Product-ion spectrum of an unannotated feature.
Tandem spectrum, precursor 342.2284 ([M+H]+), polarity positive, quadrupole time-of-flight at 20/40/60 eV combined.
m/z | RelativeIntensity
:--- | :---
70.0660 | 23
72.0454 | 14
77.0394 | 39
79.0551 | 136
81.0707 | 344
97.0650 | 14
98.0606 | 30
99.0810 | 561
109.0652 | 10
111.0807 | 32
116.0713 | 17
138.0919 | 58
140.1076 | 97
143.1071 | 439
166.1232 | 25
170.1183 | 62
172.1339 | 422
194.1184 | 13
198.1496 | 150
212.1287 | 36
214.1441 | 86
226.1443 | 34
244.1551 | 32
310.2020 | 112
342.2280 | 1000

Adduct [M+H]+ -> M = 342.2284 - 1.0073 = 341.2211 Da
Within 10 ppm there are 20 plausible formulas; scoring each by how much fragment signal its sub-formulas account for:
C18H31NO5 +2.6 ppm, 80%
C16H28FN5O2 -4.6 ppm, 69%
C17H32N3O2P -6.1 ppm, 76%
Top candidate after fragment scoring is C18H31NO5 at +2.6 ppm with RDBE 4.
Consistent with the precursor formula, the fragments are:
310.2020 C17H28NO4+, loss of methanol (CH4O)
214.1441 C11H20NO3+, loss of C7H12O2
198.1496 C11H20NO2+, loss of C7H12O3
172.1339 C9H18NO2+, loss of C9H14O3
143.1071 C8H15O2+, loss of C10H17NO3
140.1076 C8H14NO+, loss of C10H18O4
99.0810 C6H11O+, loss of C12H21NO4
81.0707 C6H9+, loss of C12H23NO5
79.0551 C6H7+, loss of C12H25NO5
Substructures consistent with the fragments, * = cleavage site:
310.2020 *C1CCC2OCCN(C(=O)C(C)OCC3CCCCO3)C2C1
214.1441 *CCN(*)C(=O)C(C)OCC1CCCCO1
198.1496 *C1CCC2OCCN(C(=O)C(*)C)C2C1
172.1339 *N1CCOC2CCC(OC)CC21
Pretty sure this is 1-(6-methoxy-octahydro-2H-1,4-benzoxazin-4-yl)-2-[(oxan-2-yl)methoxy]propan-1-one, C18H31NO5, SMILES COC1CCC2OCCN(C(=O)C(C)OCC3CCCCO3)C2C1.
